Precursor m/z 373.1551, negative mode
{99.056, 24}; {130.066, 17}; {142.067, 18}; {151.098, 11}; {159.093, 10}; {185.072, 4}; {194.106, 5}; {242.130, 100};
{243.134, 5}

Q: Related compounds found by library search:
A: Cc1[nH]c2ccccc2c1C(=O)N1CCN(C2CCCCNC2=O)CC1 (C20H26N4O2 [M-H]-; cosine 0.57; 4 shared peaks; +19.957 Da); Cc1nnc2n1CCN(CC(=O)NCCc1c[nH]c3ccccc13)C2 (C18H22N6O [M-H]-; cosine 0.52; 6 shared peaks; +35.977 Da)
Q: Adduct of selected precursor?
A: [M+Cl]-
Q: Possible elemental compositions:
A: C18H22N6O (+0.6 ppm), C10H26N8O3S (+2.5 ppm), C13H28FN4O3P (-7.7 ppm); 35 CHNOPSFCl formulas within 10 ppm
Q: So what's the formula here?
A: C18H22N6O
Q: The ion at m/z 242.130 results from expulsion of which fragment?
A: C4H6ClN3
Q: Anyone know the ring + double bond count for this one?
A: 11
Q: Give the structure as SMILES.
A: Cc1nnc2n1CC(C(=O)NCCc1cc3ccccc3[nH]1)N(C)C2
Q: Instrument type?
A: Bruker timsTOF Pro 2
Q: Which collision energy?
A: 40 eV
Q: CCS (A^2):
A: 187.1
